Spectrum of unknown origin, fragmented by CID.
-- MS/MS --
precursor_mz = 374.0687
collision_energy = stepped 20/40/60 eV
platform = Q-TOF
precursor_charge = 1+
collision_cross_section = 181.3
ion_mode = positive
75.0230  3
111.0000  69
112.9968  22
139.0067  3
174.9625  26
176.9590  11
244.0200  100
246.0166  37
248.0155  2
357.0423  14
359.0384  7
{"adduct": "[M+NH4]+", "formula": "C13H13ClN4O4S", "smiles": "NC(=O)c1noc(C2CCCN2S(=O)(=O)c2cccc(Cl)c2)n1", "name": "5-[1-(3-chlorobenzenesulfonyl)pyrrolidin-2-yl]-1,2,4-oxadiazole-3-carboxamide"}
